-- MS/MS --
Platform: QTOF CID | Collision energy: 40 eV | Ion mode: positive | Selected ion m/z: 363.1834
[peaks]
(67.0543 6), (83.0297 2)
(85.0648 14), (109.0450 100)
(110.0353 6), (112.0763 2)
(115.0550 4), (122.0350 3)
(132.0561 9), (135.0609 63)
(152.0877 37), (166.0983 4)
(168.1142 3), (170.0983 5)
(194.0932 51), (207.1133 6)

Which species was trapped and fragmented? [M+H]+. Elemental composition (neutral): C18H23FN4O3. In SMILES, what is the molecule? O=C(NCC(O)Cc1cccc(F)c1)Nc1cnn(CC2CCCO2)c1.
